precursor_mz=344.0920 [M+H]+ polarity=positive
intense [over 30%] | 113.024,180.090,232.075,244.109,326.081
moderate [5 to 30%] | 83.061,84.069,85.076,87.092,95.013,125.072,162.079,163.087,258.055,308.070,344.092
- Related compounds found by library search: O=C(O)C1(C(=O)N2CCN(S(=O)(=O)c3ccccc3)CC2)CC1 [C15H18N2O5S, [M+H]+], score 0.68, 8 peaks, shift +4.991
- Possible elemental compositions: C9H13F4N7OS (+2.6 ppm), C13H17N3O6S (+2.7 ppm), C13H20ClF2NO3S (+7.8 ppm), C19H12F3NO2 (+7.9 ppm); 88 CHNOPSFCl formulas within 10 ppm
- Suggest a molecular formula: C13H17N3O6S
- What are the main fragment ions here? 326.081 C13H16N3O5S+; 258.055 C9H12N3O4S+; 232.075 C8H14N3O3S+; 180.090 C9H12N2O2+; 113.024 C5H5O3+
- From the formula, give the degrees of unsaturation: 7
- Give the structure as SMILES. O=C(O)C1(C(=O)N2CCN(S(=O)(=O)Cc3ccon3)CC2)CC1
- Instrument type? Bruker timsTOF Pro 2
- Collision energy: 20/40/60 eV combined
- CCS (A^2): 168.6
